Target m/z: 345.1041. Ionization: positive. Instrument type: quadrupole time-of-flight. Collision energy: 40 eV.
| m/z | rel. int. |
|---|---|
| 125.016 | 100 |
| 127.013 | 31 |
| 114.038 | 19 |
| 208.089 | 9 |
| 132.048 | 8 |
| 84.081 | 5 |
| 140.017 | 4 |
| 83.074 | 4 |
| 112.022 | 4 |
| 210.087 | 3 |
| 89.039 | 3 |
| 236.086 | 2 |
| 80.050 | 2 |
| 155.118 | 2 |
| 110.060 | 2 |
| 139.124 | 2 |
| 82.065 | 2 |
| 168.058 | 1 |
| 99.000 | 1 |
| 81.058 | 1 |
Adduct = [M+H]+
Neutral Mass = 344.0961
Precursor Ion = C15H22ClN2O3S+
Fragments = 140.017 C6H6NOS+, 132.048 C5H10NOS+, 114.038 C5H8NS+, 84.081 C5H10N+, 83.074 C5H9N+
Diagnostic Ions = 84.081 = tetrahydropyridinium (piperidine type)
Formula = C15H21ClN2O3S
Groups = amide, sulfonamide, benzene ring, piperidine, aryl chloride
Name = 1-[(2-chlorophenyl)methanesulfonyl]-N-ethylpiperidine-3-carboxamide
Smiles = CCNC(=O)C1CCCN(S(=O)(=O)Cc2ccccc2Cl)C1
